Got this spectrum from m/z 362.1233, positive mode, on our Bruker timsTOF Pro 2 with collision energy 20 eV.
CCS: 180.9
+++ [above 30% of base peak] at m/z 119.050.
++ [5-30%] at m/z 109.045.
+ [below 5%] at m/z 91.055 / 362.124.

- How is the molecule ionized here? [M+H]+
- Any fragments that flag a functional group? 109.045 = fluorobenzyl, 91.055 = benzyl/tropylium
- Formula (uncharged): C19H20FNO3S
- Which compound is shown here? N-(1,1-dioxo-1lambda6-thiolan-3-yl)-N-[(2-fluorophenyl)methyl]-4-methylbenzamide
- Please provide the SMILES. Cc1ccc(C(=O)N(Cc2ccccc2F)C2CCS(=O)(=O)C2)cc1
